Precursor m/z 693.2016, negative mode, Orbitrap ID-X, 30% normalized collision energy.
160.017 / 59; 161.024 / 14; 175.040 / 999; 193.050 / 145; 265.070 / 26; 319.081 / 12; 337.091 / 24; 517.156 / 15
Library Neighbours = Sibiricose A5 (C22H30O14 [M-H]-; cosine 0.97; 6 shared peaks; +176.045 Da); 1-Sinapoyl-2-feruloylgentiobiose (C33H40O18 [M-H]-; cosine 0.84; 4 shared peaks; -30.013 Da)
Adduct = [M-H]-
Formula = C32H38O17
Fragments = 193.050 C10H9O4-, 175.040 C10H7O3-, 160.017 C9H4O3-
Np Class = Shikimates and Phenylpropanoids; Phenylpropanoids (C6-C3)
Name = helonioside A
Smiles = COc1cc(C=CC(=O)OCC2OC(CO)(OC3OC(CO)C(O)C(O)C3O)C(OC(=O)C=Cc3ccc(O)c(OC)c3)C2O)ccc1O
Reported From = Smilax china, Smilax bracteata and 1 more
